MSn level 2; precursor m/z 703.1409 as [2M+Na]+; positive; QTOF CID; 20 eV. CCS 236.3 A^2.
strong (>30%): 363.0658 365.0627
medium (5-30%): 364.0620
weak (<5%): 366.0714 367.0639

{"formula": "C14H17ClN4O2S", "rdbe": "8"}
